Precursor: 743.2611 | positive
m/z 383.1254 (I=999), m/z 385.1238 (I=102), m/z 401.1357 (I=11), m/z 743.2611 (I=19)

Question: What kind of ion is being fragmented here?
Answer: [2M+Na]+
Question: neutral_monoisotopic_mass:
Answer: 360.1353
Question: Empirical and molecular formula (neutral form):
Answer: C18H21ClN4O2
Question: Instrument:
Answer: Bruker timsTOF Pro 2
Question: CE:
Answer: 20 eV
Question: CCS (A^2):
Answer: 265.4
